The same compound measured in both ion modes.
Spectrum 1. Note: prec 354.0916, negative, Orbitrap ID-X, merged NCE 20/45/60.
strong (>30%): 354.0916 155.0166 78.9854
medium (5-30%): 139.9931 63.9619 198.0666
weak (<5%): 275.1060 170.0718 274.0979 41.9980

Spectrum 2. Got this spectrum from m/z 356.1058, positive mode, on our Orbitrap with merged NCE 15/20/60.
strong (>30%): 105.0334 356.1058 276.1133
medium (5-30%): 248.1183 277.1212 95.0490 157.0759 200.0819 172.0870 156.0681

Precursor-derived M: 355.0989 from 354.0916 as [M-H]-, 355.0985 from 356.1058 as [M+H]+.
Formula	C18H17N3O3S
Fragments	from the [M-H]- precursor, 275.1060 C17H13N3O-, 198.0666 C11H8N3O-, 155.0166 C7H7O2S-, 78.9854 CH3O2S-, 63.9619 O2S-
Smiles	c1cc(NC(=O)c2ccc(S(C)(=O)=O)cc2)cc(-c2nccn2C)c1
